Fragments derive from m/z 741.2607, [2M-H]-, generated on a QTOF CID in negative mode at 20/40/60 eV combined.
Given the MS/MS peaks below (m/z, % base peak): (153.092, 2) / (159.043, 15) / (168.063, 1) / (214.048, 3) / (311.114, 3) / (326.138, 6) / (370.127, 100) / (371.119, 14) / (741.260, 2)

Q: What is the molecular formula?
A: C18H20F3NO4
Q: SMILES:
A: O=C(O)CN(Cc1ccc(C(F)(F)F)cc1)C(=O)C1CC12CCOCC2
